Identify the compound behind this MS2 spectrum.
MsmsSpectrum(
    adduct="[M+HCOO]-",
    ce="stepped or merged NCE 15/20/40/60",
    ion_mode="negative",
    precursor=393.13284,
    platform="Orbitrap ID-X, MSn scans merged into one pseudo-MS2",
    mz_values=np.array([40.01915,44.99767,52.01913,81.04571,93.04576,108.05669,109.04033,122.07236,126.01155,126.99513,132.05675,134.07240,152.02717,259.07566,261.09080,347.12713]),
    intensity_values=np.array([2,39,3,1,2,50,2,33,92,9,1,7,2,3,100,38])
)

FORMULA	C17H21ClN4O2
SMILES	Cc1ccc(NCCNC(=O)C(C)(C)Oc2ccc(Cl)cc2)nn1
